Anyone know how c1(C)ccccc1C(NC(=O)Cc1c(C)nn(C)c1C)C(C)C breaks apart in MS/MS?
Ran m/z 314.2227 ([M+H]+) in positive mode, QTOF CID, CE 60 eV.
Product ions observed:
strong (>30%): 105.0702 123.0921 82.0653
medium (5-30%): 77.0388 79.0544 103.0546 109.0762 91.0544 68.0497 119.0856
weak (<5%): 67.0416 117.0703
CCS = 183.4
